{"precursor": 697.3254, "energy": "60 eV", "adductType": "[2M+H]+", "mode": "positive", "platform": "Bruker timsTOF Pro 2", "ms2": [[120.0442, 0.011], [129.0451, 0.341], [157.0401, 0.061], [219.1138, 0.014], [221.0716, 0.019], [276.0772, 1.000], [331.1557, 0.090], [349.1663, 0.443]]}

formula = C20H20N4O2
rdbe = 13
smiles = CCN(CC)C(=O)c1cccc(NC(=O)c2cnc3ccccc3n2)c1
